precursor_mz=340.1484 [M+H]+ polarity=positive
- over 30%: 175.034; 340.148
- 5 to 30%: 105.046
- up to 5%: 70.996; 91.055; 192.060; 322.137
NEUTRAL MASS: 339.1405
FORMULA: C19H21N3OS
FRAGMENTS: 192.060 C9H10N3S+; 175.034 C9H7N2S+; 91.055 C7H7+
GROUPS: alcohol; secondary amine; benzene ring; pyridine; thiazole
SMILES: c1ccccc1C(C)(CO)CNCc1csc(-c2ccccn2)n1
INSTRUMENT: Bruker timsTOF Pro 2
COLLISION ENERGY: 20/40/60 eV combined
CCS: 179.6
